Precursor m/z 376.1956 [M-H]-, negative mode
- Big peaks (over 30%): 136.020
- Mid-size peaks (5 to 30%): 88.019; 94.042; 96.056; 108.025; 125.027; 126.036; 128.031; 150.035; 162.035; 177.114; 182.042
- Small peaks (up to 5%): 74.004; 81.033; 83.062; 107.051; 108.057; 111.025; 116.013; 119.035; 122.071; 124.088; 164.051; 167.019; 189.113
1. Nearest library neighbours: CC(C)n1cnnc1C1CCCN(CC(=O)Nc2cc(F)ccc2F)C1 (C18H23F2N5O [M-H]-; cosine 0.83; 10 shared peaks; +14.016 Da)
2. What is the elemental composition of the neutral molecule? C19H25F2N5O
3. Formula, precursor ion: C19H24F2N5O-
4. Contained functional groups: amide, tertiary amine, benzene ring, piperidine, aryl fluoride
5. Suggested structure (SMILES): CC(C(=O)Nc1cc(F)ccc1F)N1CCCC(c2nncn2C(C)C)C1
6. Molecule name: N-(2,5-difluorophenyl)-2-{3-[4-(propan-2-yl)-4H-1,2,4-triazol-3-yl]piperidin-1-yl}propanamide
7. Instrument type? Bruker timsTOF Pro 2
8. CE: 60 eV
9. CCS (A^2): 184.3
